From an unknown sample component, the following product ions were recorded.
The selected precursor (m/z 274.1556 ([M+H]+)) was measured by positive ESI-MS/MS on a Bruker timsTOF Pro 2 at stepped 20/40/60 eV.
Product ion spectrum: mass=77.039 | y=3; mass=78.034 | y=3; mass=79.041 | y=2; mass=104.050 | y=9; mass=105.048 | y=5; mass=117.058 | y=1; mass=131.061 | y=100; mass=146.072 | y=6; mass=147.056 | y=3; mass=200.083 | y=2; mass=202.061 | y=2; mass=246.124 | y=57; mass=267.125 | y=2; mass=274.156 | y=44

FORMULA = C15H19N3O2
SMILES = CCC(OC)c1nc(C2(c3ccncc3)CCC2)no1
